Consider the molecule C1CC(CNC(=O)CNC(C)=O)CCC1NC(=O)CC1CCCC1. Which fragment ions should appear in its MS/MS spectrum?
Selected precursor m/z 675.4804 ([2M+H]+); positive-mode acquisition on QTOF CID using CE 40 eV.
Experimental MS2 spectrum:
strong (>30%): 239.213 [C14H27N2O+] 338.244 [C18H32N3O3+]
medium (5-30%): 112.112 [C7H14N+] 211.145 [C11H19N2O2+] 228.170 [C11H22N3O2+] 296.235 [C16H30N3O2+]
weak (<5%): 222.184 [C14H24NO+]
Ion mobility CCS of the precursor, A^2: 267.7
